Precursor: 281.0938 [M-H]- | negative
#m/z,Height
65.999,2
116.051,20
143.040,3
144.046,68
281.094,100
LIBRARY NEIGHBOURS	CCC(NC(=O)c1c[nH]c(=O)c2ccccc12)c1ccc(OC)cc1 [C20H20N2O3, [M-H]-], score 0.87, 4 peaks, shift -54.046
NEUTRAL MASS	282.1004
FORMULA	C16H14N2O3
FRAGMENTS	144.046 C9H6NO-, 143.040 C9H5NO-, 116.051 C8H6N-
NAME	N-[1-(furan-2-yl)ethyl]-2-hydroxyquinoline-4-carboxamide
SMILES	CC(NC(=O)c1cc(O)nc2ccccc12)c1ccco1
INSTRUMENT	Bruker timsTOF Pro 2
COLLISION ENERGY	20/40/60 eV combined
CCS	172.9
